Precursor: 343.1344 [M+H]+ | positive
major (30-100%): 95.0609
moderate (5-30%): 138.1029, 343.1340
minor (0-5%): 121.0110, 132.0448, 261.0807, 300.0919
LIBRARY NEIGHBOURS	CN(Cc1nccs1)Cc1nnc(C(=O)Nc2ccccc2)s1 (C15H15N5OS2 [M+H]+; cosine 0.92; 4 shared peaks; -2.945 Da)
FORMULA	C16H18N6OS
PRECURSOR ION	C16H19N6OS+
FRAGMENTS	138.1029 C7H12N3+, 95.0609 C5H7N2+
GROUPS	amide, tertiary amine, benzene ring, imidazole
SMILES	CN(Cc1nnc(C(=O)Nc2ccccc2)s1)Cc1nccn1C
INSTRUMENT	Bruker timsTOF Pro 2
COLLISION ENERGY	stepped 20/40/60 eV
CCS	186.1
